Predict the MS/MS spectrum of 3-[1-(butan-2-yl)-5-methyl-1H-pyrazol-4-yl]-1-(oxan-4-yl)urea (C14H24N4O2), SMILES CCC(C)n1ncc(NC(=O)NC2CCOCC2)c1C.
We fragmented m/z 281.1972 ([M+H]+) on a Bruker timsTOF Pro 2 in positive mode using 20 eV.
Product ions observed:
s (>30%) at m/z 180.114; 225.135; 281.197.
m (5-30%) at m/z 102.092; 124.051.
w (<5%) at m/z 85.066; 141.077.
Ion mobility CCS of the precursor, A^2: 176.8
